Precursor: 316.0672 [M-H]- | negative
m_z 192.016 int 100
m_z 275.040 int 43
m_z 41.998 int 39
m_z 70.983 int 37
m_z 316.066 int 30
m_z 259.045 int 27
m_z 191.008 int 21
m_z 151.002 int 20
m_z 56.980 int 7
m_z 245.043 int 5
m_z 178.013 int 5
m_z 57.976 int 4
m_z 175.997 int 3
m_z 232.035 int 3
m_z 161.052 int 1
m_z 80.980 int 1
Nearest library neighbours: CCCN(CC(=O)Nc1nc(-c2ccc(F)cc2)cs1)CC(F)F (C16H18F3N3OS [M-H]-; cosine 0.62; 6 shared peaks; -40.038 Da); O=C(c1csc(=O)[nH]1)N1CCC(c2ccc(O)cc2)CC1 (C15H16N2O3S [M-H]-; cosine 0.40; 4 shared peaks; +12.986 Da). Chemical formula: C14H12FN5OS. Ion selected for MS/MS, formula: C14H11FN5OS-. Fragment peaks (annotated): 192.016 C9H5FN2S-, 191.008 C9H4FN2S-, 178.013 C9H5FNS-. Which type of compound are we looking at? Azoles / Thiazoles. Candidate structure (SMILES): CC(=NNc1nc(-c2ccc(F)cc2)cs1)c1nonc1C. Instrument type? Orbitrap ID-X, MSn scans merged into one pseudo-MS2. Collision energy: NCE 20/30/40/60 merged.
